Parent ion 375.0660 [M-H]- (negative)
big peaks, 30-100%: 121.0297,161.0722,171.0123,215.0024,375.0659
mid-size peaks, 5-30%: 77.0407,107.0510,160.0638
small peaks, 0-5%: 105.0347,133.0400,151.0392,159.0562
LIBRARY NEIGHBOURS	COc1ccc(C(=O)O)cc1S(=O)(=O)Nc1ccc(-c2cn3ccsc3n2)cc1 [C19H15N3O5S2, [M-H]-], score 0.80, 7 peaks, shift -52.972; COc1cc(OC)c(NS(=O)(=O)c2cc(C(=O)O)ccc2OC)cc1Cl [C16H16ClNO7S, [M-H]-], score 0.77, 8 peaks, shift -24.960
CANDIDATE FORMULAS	C17H16N2O6S (+1.0 ppm), C10H13F5N6O2S (-2.2 ppm), C11H14F2N8OS2 (+8.7 ppm); 173 CHNOPSFCl formulas within 10 ppm
FORMULA	C17H16N2O6S
SMILES	C1CC(=O)Nc2ccc(NS(=O)(=O)c3cc(C(=O)O)ccc3OC)cc21
INSTRUMENT	Bruker timsTOF Pro 2
COLLISION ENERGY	stepped 20/40/60 eV
CCS	184.9
